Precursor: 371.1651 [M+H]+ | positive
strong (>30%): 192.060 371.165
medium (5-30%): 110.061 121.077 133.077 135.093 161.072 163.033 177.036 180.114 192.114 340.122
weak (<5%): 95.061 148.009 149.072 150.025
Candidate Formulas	C18H22N6OS (+0.7 ppm), C10H23F5N6OS (+1.1 ppm), C14H27FN2O6S (+1.2 ppm), C19H24F2O5 (-3.7 ppm), C12H24ClF5N4O (+5.3 ppm); 84 CHNOPSFCl formulas within 10 ppm
Formula	C18H22N6OS
Fragments	192.114 C10H14N3O+, 192.060 C9H10N3S+, 180.114 C9H14N3O+
Smiles	CCc1cc2c(NCC3CC(=O)N(C)C3c3cnn(C)c3)ncnc2s1
Instrument	Bruker timsTOF Pro 2
Collision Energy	stepped 20/40/60 eV
Ccs	190.7
